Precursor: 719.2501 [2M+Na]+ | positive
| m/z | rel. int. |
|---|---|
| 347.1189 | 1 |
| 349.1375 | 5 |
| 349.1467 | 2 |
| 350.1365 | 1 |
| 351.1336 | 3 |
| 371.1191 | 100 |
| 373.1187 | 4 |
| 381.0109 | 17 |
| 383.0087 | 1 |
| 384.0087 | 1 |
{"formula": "C21H20N2OS", "fragments": "371.1191 C21H20N2NaOS+", "rdbe": "13", "instrument": "Bruker timsTOF Pro 2", "collision_energy": "20 eV", "ccs": "249.5"}
